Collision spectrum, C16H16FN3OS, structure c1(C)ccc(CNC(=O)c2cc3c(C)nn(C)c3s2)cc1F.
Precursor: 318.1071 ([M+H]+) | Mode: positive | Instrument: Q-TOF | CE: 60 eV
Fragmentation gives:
77.0389	47	C6H5+
80.0495	6
97.0455	11	C6H6F+
103.0549	44
109.0110	8
110.0066	5
112.0225	9
119.0616	10
123.0612	100	C8H8F+
136.0227	11
137.0175	14
138.0251	7	C6H6N2S+
